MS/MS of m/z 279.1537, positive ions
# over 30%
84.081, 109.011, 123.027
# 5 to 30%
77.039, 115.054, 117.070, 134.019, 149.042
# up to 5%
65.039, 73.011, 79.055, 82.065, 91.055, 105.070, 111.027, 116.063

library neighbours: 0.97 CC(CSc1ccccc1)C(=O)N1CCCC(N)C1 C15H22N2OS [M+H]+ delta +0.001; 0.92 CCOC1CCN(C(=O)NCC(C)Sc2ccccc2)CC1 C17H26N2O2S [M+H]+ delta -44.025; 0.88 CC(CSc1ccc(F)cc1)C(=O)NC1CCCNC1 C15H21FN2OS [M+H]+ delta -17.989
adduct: [M+H]+
candidate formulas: C13H27O2PS (-1.8 ppm), C15H22N2OS (+4.1 ppm), C13H24FO3P (+6.2 ppm), C17H20F2O (-6.5 ppm); 18 CHNOPSFCl formulas within 10 ppm
formula: C15H22N2OS
diagnostic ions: 84.081 = tetrahydropyridinium (piperidine type); 77.039 = phenyl
groups: amide, secondary amine, thioether, benzene ring, piperidine
smiles: CC(CSc1ccccc1)C(=O)NC1CCCNC1
name: 2-methyl-3-(phenylsulfanyl)-N-[(3S)-piperidin-3-yl]propanamide
instrument: Bruker timsTOF Pro 2
collision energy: 60 eV
